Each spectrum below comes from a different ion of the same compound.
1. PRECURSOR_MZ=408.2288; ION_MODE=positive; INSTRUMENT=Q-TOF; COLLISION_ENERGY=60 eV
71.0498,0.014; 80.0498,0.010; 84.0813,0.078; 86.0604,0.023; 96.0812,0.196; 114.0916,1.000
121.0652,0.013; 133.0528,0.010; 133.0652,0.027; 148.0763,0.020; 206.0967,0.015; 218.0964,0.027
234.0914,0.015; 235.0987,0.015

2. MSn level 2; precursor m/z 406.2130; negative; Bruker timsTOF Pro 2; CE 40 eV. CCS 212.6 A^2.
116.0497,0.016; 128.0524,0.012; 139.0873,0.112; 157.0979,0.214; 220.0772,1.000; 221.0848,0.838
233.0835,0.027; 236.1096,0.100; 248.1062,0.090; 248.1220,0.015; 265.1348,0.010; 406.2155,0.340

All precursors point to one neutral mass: 407.2215 from 408.2288 as [M+H]+, 407.2203 from 406.2130 as [M-H]-.
{"formula": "C24H29N3O3", "fragments": "from the [M+H]+ precursor, 114.0916 C6H12NO+, 96.0812 C6H10N+, 84.0813 C5H10N+", "smiles": "COc1ccc(C(CNC(=O)CN2CCCC(O)C2)c2c[nH]c3ccccc23)cc1"}
